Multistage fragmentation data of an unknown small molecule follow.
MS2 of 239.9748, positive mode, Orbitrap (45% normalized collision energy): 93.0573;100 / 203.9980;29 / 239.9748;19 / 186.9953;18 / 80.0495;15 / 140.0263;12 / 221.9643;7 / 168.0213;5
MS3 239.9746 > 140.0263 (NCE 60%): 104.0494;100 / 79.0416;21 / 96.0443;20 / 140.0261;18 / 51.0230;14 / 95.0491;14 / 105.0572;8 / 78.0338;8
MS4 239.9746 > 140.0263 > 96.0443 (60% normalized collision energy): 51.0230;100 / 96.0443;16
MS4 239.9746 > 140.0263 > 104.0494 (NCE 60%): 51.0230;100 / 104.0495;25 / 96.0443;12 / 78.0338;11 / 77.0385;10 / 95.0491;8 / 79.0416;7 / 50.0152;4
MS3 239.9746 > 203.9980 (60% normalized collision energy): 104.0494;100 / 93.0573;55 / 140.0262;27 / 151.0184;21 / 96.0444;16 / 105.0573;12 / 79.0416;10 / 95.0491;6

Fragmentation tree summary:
C8H9Cl3NO+ -(CH2Cl2O)-> C7H7ClN+ -(ClH)-> C7H6N+
C8H9Cl3NO+ -(ClH)-> C8H8Cl2NO+
Adduct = [M+H]+
Formula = C8H8Cl3NO
Class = Pyridines and derivatives
Smiles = OC(Cc1ccncc1)C(Cl)(Cl)Cl
Name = PETCM
